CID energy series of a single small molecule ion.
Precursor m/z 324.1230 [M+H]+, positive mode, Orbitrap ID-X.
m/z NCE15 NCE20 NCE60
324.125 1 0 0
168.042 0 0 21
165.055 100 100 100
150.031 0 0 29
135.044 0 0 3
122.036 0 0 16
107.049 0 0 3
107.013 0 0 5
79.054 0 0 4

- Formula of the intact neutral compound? C19H17NO4
- Structure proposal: COc1cccc(OC)c1C(=O)Oc1cccc2ccc(C)nc12
- Compound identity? GNF-Pf-1456
